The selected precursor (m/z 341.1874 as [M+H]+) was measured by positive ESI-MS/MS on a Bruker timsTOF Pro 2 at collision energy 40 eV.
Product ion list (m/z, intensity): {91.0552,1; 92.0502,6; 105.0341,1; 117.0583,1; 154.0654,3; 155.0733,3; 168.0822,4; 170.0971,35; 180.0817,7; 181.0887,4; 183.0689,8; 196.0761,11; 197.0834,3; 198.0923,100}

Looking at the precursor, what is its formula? C20H25N2O3+
Assign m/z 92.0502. C6H6N+
Q: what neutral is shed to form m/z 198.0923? C7H13NO2
Which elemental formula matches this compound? C20H24N2O3
Calculate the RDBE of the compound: 10
2D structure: c1ccc(COc2cccc(CN3CCOCC34CCOC4)c2)nc1
